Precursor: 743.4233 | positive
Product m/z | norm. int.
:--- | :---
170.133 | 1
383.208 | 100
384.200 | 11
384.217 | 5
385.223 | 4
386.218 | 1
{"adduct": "[2M+Na]+", "neutral_mass": "360.2161", "formula": "C19H28N4O3", "groups": "methoxy; urea; pyrrolidine; pyrazole", "smiles": "COC1C2CC3CN(C(=O)NCC4CCOC4c4ccnn4C)C1C3C2", "instrument": "Bruker timsTOF Pro 2", "collision_energy": "40 eV", "ccs": "260.3"}
